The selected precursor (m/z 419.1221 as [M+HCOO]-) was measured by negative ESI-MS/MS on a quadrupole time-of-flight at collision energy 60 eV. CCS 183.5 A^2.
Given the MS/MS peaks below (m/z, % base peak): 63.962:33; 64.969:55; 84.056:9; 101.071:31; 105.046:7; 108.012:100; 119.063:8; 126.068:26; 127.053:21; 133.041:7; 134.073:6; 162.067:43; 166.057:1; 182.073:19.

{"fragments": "108.012 C2H6NO2S-, 64.969 HO2S-, 63.962 O2S-", "formula": "C12H21F3N4O4S", "smiles": "CC(=O)NCCNC(=O)N1CC(C(F)(F)F)C(S(=O)(=O)N(C)C)C1"}
